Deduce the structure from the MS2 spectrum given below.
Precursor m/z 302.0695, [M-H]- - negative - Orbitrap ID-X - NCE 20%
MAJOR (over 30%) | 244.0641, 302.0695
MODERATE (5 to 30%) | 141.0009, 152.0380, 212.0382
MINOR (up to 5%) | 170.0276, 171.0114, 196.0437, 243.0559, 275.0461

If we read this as [M-H]-, the neutral should be 302.0695 + 1.0073 = 303.0768 Da.
Accurate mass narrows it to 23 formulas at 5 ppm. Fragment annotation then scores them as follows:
C13H10FN5O3 0.0 ppm, 96%
C12H17NO6S -2.9 ppm, 100%
C10H11F2N5O4 -3.7 ppm, 96%
Flag: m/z 141.0009 has no C13H10FN5O3-derived formula; C12H17NO6S gives C6H5O2S-.
Formula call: C12H17NO6S | -2.9 ppm | RDBE 5
Assign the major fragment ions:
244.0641 C10H14NO4S-, loss of C2H2O2
212.0382 C9H10NO3S-, loss of C3H6O3
171.0114 C7H7O3S-, loss of C5H9NO3
152.0380 C4H10NO3S-, loss of C8H6O3
141.0009 C6H5O2S-, loss of C6H11NO4
Hence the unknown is COCCN(C)S(=O)(=O)c1ccc(C(=O)O)cc1OC, corresponding to C12H17NO6S.
